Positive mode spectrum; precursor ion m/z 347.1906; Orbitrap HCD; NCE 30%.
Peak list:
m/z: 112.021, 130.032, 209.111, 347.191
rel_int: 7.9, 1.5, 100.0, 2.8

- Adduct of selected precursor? [M+H]+
- Empirical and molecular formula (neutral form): C18H26N4OS
- Give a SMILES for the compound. Cc1nc(C)c(C)c(OCC2CCN(Cc3csc(C)n3)CC2)n1
